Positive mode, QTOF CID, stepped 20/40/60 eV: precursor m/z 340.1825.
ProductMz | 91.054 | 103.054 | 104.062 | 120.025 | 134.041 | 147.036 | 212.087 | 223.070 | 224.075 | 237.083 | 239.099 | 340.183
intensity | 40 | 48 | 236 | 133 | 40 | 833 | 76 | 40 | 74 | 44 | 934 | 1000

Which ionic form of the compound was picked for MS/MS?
[M+H]+
Candidate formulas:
C20H22FN3O (+1.6 ppm), C16H31Cl2NO2 (+6.0 ppm), C13H19F2N9 (+6.1 ppm), C15H25N5O2S (+6.9 ppm), C17H26FN3OS (-8.4 ppm); 31 CHNOPSFCl formulas within 10 ppm
Which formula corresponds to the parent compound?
C20H22FN3O
What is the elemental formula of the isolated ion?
C20H23FN3O+
Connectivity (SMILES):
N(Cc1ccc(CN2CCC(O)CC2)cc1)c1ccc(F)cc1C#N
